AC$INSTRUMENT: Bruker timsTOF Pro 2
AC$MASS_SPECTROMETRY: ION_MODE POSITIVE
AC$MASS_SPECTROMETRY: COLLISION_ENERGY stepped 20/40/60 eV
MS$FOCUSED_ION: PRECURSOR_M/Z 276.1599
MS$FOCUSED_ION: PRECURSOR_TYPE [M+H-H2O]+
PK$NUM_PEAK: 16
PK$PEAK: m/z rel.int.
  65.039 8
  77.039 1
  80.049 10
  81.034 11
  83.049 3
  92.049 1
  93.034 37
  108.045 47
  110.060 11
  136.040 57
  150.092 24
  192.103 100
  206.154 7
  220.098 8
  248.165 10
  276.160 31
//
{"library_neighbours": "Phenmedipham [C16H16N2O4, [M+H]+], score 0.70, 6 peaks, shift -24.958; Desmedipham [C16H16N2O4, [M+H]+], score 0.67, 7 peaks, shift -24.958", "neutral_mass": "293.1627", "formula": "C16H23NO4", "precursor_ion": "C16H22NO3+", "groups": "carboxylic acid; amide; benzene ring", "smiles": "CCC(C)Oc1cccc(NC(=O)CC(C)(C)C(=O)O)c1"}
